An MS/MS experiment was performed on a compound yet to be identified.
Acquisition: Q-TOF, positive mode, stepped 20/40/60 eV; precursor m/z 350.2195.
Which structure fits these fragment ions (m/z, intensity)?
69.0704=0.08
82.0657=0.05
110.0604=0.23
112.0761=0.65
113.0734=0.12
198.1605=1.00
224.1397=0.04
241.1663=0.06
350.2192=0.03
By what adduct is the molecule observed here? [M+H]+
So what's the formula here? C17H27N5O3
Structure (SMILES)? CCc1ncc(CNC(=O)N2CCN(C(=O)N3CCCCC3)CC2)o1
Common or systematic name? N-[(2-ethyl-1,3-oxazol-5-yl)methyl]-4-(piperidine-1-carbonyl)piperazine-1-carboxamide
